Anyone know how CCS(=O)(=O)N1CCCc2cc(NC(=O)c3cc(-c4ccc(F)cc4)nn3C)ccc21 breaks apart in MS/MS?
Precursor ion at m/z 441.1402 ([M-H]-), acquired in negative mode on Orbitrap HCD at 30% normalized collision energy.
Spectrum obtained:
mass/charge | int [%]
63.9619 | 17
93.0009 | 100
171.0557 | 7
175.0671 | 5
347.1314 | 37
